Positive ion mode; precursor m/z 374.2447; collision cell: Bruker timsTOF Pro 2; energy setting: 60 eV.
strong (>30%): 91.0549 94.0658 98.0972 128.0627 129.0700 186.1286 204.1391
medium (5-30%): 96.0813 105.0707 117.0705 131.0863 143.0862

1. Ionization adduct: [M+H]+
2. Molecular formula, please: C21H31N3O3
3. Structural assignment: CNC(=O)C1CCN(C(=O)CN2CCCC(CO)(c3ccccc3)C2)CC1
